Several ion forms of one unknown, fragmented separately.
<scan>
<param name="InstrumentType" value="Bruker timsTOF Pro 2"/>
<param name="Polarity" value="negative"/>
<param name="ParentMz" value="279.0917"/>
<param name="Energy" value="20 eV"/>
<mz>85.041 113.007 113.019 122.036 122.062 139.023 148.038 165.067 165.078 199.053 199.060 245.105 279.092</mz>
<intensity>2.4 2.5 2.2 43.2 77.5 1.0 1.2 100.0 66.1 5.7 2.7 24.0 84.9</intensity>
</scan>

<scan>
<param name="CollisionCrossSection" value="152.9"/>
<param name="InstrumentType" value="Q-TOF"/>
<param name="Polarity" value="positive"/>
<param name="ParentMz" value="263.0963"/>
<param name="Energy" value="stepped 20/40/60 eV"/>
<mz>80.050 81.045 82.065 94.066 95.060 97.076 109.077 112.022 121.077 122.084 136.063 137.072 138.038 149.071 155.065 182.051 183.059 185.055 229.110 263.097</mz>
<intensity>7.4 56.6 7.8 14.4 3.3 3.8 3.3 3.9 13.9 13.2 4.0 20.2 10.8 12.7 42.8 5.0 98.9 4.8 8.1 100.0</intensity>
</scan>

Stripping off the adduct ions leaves 280.0990 from 279.0917 as [M-H]-; 280.0996 from 263.0963 as [M+H-H2O]+.
Determine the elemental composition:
C12H16N4O2S
Annotate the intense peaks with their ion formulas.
from the [M-H]- precursor, 245.105 C12H13N4O2-; 165.078 C7H9N4O-; 165.067 C8H9N2O2-; 122.062 C7H8NO-; 122.036 C5H4N3O-
Can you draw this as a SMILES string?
CC12CCC(=O)N1C(C(=O)NCc1cc[nH]n1)CS2
